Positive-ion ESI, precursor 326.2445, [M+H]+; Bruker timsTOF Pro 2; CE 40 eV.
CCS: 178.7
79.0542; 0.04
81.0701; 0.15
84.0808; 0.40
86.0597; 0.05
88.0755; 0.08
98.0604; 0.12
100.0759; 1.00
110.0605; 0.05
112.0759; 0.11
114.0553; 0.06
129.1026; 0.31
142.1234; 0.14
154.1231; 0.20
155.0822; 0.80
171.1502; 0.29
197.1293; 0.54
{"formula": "C17H31N3O3", "fragments": "197.1293 C10H17N2O2+, 155.0822 C7H11N2O2+, 100.0759 C5H10NO+", "diagnostic_ions": "100.0759 = methylene-morpholinium", "smiles": "COCC1(CNC(=O)N2CC(C)C(N3CCOCC3)C2)CCC1", "name": "N-{[1-(methoxymethyl)cyclobutyl]methyl}-3-methyl-4-(morpholin-4-yl)pyrrolidine-1-carboxamide"}
